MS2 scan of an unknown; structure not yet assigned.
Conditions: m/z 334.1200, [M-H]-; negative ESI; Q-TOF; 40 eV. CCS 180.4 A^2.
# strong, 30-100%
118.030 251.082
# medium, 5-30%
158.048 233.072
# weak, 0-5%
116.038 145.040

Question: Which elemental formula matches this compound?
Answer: C19H17N3O3
Question: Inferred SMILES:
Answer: Cc1cc(C(=O)Nc2ccccc2C(=O)NCc2ccccc2)on1
Question: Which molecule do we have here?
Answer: N-[2-(benzylcarbamoyl)phenyl]-3-methyl-1,2-oxazole-5-carboxamide
